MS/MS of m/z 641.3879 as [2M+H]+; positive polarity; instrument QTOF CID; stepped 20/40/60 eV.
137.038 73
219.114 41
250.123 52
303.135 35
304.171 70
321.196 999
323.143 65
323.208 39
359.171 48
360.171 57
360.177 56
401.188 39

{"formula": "C18H25FN2O2", "fragments": "304.171 C18H23FNO2+", "rdbe": "7", "smiles": "Cc1c(F)cccc1C(=O)N1CCC(C2CC(N)CCO2)CC1", "name": "2-[1-(3-fluoro-2-methylbenzoyl)piperidin-4-yl]oxan-4-amine"}
